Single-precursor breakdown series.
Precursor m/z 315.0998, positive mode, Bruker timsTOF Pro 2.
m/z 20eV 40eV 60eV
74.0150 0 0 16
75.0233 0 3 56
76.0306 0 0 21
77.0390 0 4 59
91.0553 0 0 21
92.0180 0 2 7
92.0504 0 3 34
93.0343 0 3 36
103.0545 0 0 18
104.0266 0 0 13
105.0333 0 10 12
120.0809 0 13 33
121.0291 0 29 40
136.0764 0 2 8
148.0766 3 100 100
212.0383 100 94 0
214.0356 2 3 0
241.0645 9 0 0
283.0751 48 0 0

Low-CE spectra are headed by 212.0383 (C9H10NO3S+); high-CE spectra are headed by 148.0766 (C9H10NO+).
1. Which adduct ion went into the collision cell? [M+H]+
2. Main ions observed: 283.0751 C12H15N2O4S+; 212.0383 C9H10NO3S+; 148.0766 C9H10NO+; 120.0809 C8H10N+; 105.0333 C7H5O+; 104.0266 C7H4O+; 92.0504 C6H6N+; 77.0390 C6H5+
3. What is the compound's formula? C13H18N2O5S
4. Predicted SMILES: CCNS(=O)(=O)c1ccc(C(=O)NCCC(=O)OC)cc1
